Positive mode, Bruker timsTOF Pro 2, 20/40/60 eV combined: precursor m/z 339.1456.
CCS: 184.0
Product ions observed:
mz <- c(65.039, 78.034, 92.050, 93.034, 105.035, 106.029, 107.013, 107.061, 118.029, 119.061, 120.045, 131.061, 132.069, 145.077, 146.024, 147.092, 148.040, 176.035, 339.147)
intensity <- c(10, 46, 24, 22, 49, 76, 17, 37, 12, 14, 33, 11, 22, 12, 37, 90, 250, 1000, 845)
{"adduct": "[M+H]+", "formula": "C18H18N4O3", "smiles": "c1ccc2c(c1C(=O)NC1CCN(c3ccccn3)C1)OCC(=O)N2", "name": "3-oxo-N-[1-(pyridin-2-yl)pyrrolidin-3-yl]-3,4-dihydro-2H-1,4-benzoxazine-8-carboxamide"}
